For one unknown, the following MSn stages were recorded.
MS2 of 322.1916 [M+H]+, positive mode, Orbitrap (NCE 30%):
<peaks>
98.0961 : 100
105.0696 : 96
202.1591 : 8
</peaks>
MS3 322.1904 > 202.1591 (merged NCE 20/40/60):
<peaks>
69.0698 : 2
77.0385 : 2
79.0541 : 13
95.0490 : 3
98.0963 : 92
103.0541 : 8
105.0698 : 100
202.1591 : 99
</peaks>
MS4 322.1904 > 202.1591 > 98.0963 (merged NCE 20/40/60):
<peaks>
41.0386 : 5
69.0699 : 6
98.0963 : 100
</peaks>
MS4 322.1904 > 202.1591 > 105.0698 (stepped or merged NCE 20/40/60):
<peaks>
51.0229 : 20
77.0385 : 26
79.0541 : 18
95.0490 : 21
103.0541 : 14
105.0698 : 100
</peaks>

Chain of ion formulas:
C20H24N3O+ -(C6H4N2O)-> C14H20N+ -(C8H8)-> C6H12N+
C20H24N3O+ -(C6H4N2O)-> C14H20N+ -(C6H11N)-> C8H9+
- So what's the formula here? C20H23N3O
- Structure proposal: C(#N)c1ccnc(OCC2CCN(C(C)c3ccccc3)CC2)c1
